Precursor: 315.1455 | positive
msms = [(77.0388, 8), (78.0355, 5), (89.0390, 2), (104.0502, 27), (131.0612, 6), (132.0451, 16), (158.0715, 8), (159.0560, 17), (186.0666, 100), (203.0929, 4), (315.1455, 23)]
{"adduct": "[M+H]+", "candidate_formulas": "C16H18N4O3 (+1.1 ppm), C10H24Cl2N6O (-2.0 ppm), C13H24F2O4S (+6.0 ppm); 40 CHNOPSFCl formulas within 10 ppm", "formula": "C16H18N4O3", "fragments": "203.0929 C10H11N4O+, 186.0666 C10H8N3O+, 158.0715 C9H8N3+, 132.0451 C8H6NO+, 104.0502 C7H6N+, 78.0355 C5H4N+, 77.0388 C6H5+", "diagnostic_ions": "77.0388 = phenyl", "smiles": "Cc1cc(-n2cncn2)ccc1C(=O)NC1CCC(C(=O)O)C1", "instrument": "Bruker timsTOF Pro 2", "collision_energy": "stepped 20/40/60 eV", "ccs": "177.5"}
